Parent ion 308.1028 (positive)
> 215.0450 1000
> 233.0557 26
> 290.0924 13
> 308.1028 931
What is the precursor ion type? [M+H]+
Computed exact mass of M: 307.0957
Candidate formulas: C17H13N3O3 (-0.5 ppm), C8H15FN7O3P (-0.9 ppm), C14H17ClF3NO (+1.5 ppm); 22 CHNOPSFCl formulas within 5 ppm
Which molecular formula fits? C17H13N3O3
Which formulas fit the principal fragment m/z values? 215.0450 C11H7N2O3+
Connectivity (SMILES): Nc1nc2cc3c(cc2cc1C(=O)Nc1ccccc1)OCO3
Instrument: Orbitrap ID-X
CE: NCE 20%
